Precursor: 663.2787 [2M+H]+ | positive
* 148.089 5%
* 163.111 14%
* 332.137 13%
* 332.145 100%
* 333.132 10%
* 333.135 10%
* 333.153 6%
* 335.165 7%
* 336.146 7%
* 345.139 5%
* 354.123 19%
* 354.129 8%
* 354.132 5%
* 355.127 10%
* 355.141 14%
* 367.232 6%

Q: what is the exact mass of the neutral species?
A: 331.1354
Q: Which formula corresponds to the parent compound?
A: C17H21N3O2S
Q: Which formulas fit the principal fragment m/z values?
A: 148.089 C8H10N3+
Q: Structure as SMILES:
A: O=S(=O)(Cc1nnc(C2CC2)n1C1CC1)c1ccc(C)cc1C
Q: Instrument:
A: Bruker timsTOF Pro 2
Q: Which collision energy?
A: 40 eV
Q: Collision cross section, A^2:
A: 254.1
